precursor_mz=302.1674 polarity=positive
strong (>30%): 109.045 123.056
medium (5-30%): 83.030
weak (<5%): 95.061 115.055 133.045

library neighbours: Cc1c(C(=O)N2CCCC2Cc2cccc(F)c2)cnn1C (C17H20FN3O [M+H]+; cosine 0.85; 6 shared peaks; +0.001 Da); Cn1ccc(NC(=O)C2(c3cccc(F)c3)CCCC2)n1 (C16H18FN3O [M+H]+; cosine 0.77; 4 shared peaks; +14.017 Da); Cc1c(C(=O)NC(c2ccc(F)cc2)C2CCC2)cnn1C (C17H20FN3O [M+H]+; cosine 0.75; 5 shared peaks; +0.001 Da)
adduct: [M+H]+
formula: C17H20FN3O
smiles: Cc1[nH]nc(C(=O)NCC2(c3ccc(F)cc3)CCC2)c1C
instrument: Bruker timsTOF Pro 2
collision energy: 60 eV
ccs: 170.7
